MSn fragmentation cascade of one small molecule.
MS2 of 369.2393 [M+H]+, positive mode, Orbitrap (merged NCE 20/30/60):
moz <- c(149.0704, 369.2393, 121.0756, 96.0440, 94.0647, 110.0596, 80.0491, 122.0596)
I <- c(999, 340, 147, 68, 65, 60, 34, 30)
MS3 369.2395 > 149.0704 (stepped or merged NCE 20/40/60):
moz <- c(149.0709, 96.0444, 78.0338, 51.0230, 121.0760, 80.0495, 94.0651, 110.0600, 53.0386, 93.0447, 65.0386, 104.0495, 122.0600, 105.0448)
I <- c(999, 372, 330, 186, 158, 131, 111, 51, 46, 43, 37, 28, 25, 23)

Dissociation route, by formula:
C20H29N6O+ -(C12H20N4)-> C8H9N2O+
Q: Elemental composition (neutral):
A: C20H28N6O
Q: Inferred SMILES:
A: C1CN(C(=O)c2cccnc2N(C)C)CCN1c1cc(C)nc(C(C)C)n1
